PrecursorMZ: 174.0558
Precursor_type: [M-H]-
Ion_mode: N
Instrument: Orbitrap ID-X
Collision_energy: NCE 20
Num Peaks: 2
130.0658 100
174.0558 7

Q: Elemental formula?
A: C10H9NO2
Q: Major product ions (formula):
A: 130.0658 C9H8N-
Q: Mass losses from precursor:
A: CO2 (carbon dioxide) to 130.0658
Q: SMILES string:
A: Cc1cccc2[nH]c(C(=O)O)cc12
